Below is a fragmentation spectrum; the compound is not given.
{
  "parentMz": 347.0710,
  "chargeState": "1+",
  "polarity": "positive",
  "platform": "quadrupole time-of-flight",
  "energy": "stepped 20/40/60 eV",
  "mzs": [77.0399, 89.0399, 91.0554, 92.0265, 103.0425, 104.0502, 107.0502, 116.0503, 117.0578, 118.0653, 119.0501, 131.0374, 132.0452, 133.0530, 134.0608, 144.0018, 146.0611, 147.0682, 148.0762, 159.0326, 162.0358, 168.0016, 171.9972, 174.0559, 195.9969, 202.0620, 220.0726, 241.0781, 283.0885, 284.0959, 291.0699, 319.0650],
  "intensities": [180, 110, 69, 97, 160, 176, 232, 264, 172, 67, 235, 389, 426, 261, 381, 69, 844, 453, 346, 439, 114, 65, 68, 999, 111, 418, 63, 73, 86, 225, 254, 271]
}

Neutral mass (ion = [M+H]+): 347.0710 - 1.0073 = 346.0637 Da.
At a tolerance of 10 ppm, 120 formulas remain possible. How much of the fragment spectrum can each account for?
C11H9F3N6O4 0.0 ppm, 96%
C16H12ClFN4O2 +1.3 ppm, 100%
C13H13ClF2N4O3 -2.0 ppm, 97%
C14H8F2N6O3 +3.3 ppm, 96%
Fragment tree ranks C16H12ClFN4O2 first (+1.3 ppm, RDBE 12).
With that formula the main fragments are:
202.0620 C10H8N3O2+, loss of C6H5ClFN
171.9972 C7H4ClFNO+, loss of C9H9N3O
144.0018 C6H4ClFN+, loss of C10H9N3O2
The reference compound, COc1cccc(-n2cc(C(=O)Nc3cccc(F)c3Cl)nn2)c1, has the formula C16H12ClFN4O2.
